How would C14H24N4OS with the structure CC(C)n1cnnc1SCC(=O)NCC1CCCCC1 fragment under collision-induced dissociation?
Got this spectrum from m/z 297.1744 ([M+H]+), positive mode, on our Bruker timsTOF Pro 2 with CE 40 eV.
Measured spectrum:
**dominant (above 30% of base peak)** 114.013 [C3H4N3S+] 142.008 [C4H4N3OS+]
**intermediate (5-30%)** 97.102 [C7H13+] 114.129 [C7H16N+] 141.024 [C4H5N4S+] 144.004 184.054 [C7H10N3OS+]
**minor (below 5%)** 70.040 [C2H4N3+]
